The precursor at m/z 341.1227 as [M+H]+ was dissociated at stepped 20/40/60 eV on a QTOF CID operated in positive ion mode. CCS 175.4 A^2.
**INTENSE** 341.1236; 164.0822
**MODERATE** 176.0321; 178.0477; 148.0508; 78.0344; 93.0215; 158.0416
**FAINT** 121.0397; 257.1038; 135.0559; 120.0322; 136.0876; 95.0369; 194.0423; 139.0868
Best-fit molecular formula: C15H15F3N4O2. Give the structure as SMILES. CN(C)c1cncc(NC(=O)c2cccc(OCC(F)(F)F)n2)c1. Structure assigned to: N-[5-(dimethylamino)pyridin-3-yl]-6-(2,2,2-trifluoroethoxy)pyridine-2-carboxamide.
